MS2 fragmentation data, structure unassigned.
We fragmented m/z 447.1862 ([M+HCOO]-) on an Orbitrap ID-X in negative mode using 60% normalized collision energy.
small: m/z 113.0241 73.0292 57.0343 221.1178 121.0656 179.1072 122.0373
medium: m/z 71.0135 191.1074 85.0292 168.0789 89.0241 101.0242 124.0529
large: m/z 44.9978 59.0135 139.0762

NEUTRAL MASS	402.1890
FORMULA	C19H30O9
CLASS	Fatty acyl glycosides
GROUPS	ketone, alcohol, glycoside
SMILES	CC(C=CC1(O)C2(C)COC1(C)CC(=O)C2)OC1OC(CO)C(O)C(O)C1O
NAME	Spionoside B
MAIN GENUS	Capparis
